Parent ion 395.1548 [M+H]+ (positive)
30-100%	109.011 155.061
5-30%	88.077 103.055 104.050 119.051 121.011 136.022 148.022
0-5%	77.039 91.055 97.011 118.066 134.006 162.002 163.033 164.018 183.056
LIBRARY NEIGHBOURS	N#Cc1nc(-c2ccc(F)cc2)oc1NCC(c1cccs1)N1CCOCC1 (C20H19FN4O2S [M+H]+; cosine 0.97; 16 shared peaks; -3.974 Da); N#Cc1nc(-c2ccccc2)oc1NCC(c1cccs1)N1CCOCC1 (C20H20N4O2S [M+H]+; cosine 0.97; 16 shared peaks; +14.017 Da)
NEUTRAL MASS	394.1463
FORMULA	C21H22N4O2S
FRAGMENTS	155.061 C10H7N2+; 121.011 C7H5S+; 109.011 C6H5S+
DIAGNOSTIC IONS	77.039 = phenyl
RDBE	13
SMILES	Cc1ccc(-c2nc(C#N)c(NCC(c3cccs3)N3CCOCC3)o2)cc1
INSTRUMENT	Bruker timsTOF Pro 2
COLLISION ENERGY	60 eV
CCS	198.7
